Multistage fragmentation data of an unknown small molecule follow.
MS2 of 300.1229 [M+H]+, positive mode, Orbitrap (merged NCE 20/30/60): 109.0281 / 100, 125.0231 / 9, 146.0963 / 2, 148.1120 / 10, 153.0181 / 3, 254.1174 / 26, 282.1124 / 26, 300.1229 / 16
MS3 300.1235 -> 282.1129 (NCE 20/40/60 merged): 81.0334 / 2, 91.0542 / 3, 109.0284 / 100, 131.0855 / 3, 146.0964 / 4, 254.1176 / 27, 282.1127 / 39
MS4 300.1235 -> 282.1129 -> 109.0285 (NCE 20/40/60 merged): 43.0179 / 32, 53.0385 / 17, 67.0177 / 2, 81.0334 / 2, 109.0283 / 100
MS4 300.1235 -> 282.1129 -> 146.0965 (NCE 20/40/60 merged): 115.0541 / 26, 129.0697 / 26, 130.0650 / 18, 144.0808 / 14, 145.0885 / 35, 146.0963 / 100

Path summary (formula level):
C17H18NO4+ -(H2O)-> C17H16NO3+ -(C11H11NO)-> C6H5O2+
C17H18NO4+ -(H2O)-> C17H16NO3+ -(C7H4O3)-> C10H12N+
1. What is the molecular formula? C17H17NO4
2. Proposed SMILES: O=C(O)Cc1occc1C(=O)N1CCc2ccccc2CC1
